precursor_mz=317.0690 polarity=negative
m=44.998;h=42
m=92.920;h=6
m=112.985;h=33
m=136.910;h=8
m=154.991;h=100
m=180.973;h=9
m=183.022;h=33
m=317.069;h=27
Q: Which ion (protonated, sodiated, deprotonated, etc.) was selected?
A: [M-H]-
Q: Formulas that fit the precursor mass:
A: C14H11FN4O4 (-0.5 ppm), C16H15ClN2O3 (-2.7 ppm), C15H12F2N4S (+3.8 ppm); 36 CHNOPSFCl formulas within 5 ppm
Q: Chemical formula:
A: C16H15ClN2O3
Q: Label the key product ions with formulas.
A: 183.022 C9H8ClO2-; 154.991 C7H4ClO2-
Q: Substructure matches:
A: amide; benzene ring; pyridine; aryl chloride
Q: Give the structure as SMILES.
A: Cc1ccncc1NC(=O)Cc1cc(Cl)c2c(c1)OCCO2
Q: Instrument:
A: Orbitrap ID-X, MSn scans merged into one pseudo-MS2
Q: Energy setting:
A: stepped or merged NCE 20/30/40/60
